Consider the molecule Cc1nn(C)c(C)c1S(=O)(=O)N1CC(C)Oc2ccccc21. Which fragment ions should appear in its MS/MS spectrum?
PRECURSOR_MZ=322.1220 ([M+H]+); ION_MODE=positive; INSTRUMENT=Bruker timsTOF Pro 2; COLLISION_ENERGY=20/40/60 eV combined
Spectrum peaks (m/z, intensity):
109.0770	12 C6H9N2+
110.0847	51 C6H10N2+
111.0925	33 C6H11N2+
120.0455	18 C7H6NO+
148.0765	16 C9H10NO+
149.0842	24 C9H11NO+
175.0545	100
322.1224	84 C15H20N3O3S+
CCS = 169.1
